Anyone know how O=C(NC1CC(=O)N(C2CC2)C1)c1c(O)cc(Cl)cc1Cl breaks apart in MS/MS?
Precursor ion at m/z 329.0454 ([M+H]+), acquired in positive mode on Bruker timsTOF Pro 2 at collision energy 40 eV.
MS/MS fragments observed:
│ mass │ Abund │ assignment │
│ 229.9776 │ 0.035 │ C9H6Cl2NO2+ │
│ 205.9777 │ 0.021 │ C7H6Cl2NO2+ │
│ 201.9820 │ 0.202 │ C8H6Cl2NO+ │
│ 188.9507 │ 0.254 │ C7H3Cl2O2+ │
│ 174.9719 │ 0.040 │ C7H5Cl2O+ │
│ 124.0761 │ 0.807 │ C7H10NO+ │
│ 99.0921 │ 0.030 │ C5H11N2+ │
│ 96.0812 │ 1.000 │ C6H10N+ │
│ 96.0452 │ 0.038 │ C5H6NO+ │
│ 82.0658 │ 0.086 │ C5H8N+ │
│ 79.0546 │ 0.030 │ C6H7+ │
│ 68.0501 │ 0.090 │ C4H6N+ │
Ion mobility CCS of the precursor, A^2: 174.9
